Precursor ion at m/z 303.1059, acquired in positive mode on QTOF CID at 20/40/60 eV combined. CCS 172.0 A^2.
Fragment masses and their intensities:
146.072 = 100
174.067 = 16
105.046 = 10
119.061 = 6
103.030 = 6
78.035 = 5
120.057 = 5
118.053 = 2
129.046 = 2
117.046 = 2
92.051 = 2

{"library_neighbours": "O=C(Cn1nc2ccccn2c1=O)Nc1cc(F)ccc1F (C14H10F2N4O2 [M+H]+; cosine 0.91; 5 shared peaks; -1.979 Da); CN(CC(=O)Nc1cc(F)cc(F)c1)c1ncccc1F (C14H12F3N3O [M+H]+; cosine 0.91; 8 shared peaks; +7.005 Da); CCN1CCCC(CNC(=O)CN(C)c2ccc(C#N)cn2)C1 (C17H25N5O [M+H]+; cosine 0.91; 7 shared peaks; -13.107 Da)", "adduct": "[M+H]+", "formula": "C15H12F2N4O", "fragments": "174.067 C9H8N3O+", "smiles": "CN(CC(=O)Nc1cc(F)cc(F)c1)c1ncccc1C#N", "name": "2-[(3-cyanopyridin-2-yl)(methyl)amino]-N-(3,5-difluorophenyl)acetamide"}
